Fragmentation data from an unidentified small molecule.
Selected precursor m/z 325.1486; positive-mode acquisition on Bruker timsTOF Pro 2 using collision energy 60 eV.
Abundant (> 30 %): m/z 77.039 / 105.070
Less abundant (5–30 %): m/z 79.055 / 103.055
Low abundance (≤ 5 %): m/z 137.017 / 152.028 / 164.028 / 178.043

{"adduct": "[M+H]+", "neutral_mass": "324.1409", "precursor_ion": "C18H21N4S+", "diagnostic_ions": "77.039 = phenyl", "formula": "C18H20N4S", "rdbe": "11", "groups": "tertiary amine, aniline nitrogen, benzene ring, pyridine, piperazine, thiazole", "smiles": "Cc1ccccc1CN1CCN(c2nc3cccnc3s2)CC1", "name": "1-[(2-methylphenyl)methyl]-4-{[1,3]thiazolo[5,4-b]pyridin-2-yl}piperazine"}
